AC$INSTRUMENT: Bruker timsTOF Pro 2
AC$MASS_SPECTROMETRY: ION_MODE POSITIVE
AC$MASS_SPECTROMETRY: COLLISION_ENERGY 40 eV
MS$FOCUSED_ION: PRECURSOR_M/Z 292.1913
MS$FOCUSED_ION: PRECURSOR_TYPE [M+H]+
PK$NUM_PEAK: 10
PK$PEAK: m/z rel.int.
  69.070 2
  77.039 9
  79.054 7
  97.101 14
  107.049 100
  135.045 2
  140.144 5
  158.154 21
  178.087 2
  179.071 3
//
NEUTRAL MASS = 291.1834
PRECURSOR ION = C17H26NO3+
FORMULA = C17H25NO3
GROUPS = amide; phenol; alcohol; benzene ring
SMILES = O=C(Cc1ccccc1O)N(CCO)CC1CCCCC1
NAME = N-(cyclohexylmethyl)-N-(2-hydroxyethyl)-2-(2-hydroxyphenyl)acetamide
